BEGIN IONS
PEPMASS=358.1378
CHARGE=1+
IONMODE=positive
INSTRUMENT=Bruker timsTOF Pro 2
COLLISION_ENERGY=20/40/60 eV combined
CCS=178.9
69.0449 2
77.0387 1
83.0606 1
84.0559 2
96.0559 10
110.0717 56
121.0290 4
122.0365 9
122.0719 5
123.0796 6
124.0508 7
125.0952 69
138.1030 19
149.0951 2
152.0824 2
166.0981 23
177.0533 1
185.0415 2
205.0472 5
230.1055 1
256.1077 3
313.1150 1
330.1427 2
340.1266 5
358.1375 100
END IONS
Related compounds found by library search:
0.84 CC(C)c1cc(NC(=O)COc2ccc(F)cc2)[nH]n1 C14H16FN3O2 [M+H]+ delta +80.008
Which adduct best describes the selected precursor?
[M+H]+
Based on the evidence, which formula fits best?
C16H18F3N3O3
Fragment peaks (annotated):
340.1266 C16H17F3N3O2+, 205.0472 C9H8F3O2+, 138.1030 C7H12N3+, 124.0508 C5H6N3O+, 123.0796 C8H11O+, 121.0290 C7H5O2+, 110.0717 C5H8N3+, 96.0559 C4H6N3+
Which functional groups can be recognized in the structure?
amide; benzene ring; pyrazole; trifluoromethyl
Can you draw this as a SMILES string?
CC(C)c1cc(NC(=O)COc2ccccc2OCC(F)(F)F)[nH]n1
